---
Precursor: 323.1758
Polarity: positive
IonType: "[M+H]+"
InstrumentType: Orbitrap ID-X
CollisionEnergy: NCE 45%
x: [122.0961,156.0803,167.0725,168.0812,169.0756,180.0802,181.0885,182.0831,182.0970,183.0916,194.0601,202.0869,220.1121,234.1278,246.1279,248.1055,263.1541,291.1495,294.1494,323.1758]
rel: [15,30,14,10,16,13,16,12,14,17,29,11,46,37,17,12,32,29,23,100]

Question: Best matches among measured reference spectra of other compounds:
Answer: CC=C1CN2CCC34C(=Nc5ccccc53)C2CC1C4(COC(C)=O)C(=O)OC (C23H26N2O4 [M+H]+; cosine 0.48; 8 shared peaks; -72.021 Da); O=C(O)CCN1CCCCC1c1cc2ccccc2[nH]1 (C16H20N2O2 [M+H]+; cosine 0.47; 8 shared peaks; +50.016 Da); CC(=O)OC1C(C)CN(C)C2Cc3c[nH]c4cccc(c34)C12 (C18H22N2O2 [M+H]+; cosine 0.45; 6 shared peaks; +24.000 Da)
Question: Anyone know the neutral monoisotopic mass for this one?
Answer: 322.1681
Question: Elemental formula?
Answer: C20H22N2O2
Question: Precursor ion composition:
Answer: C20H23N2O2+
Question: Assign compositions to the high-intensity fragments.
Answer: 263.1541 C18H19N2+, 234.1278 C17H16N+, 220.1121 C16H14N+
Question: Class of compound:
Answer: Alkaloids and derivatives > Akuammilan and related alkaloids
Question: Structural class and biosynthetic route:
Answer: Alkaloids; Tryptophan alkaloids; Corynanthe type
Question: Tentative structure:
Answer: c1ccc2c(c1)C13CCN4CC(=CC)C(CC4C1=N2)C3C(=O)OC
Question: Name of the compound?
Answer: Strictamine
Question: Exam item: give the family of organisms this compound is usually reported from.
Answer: Apocynaceae
